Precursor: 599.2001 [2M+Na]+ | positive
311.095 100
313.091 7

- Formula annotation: C14H16N4OS
- Instrument: Bruker timsTOF Pro 2
- Collision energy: stepped 20/40/60 eV
- CCS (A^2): 235.5
